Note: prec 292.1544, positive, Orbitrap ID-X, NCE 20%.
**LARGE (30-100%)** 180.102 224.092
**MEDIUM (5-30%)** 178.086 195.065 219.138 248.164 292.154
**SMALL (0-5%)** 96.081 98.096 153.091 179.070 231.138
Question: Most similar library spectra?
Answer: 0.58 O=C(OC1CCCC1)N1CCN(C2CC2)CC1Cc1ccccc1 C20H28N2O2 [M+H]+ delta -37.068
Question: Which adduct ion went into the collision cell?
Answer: [M+H]+
Question: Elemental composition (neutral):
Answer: C16H21NO4
Question: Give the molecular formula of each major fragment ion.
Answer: 248.164 C15H22NO2+, 224.092 C11H14NO4+, 195.065 C10H11O4+, 180.102 C10H14NO2+, 178.086 C10H12NO2+
Question: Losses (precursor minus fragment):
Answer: CO2 (carbon dioxide) to 248.164; C5H8 (isoprene (C5H8)) to 224.092
Question: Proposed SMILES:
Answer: COc1cc(OC)cc(C(C(=O)O)N2CC=C(C)CC2)c1
